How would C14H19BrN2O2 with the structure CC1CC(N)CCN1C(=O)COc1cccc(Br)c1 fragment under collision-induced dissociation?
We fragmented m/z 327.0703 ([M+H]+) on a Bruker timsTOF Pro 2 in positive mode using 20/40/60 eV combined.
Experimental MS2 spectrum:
strong [above 30% of base peak]	327.0708; 310.0436; 184.9597; 154.9493; 98.0968; 78.0463
medium [5-30%]	282.0489; 156.9651; 77.0386
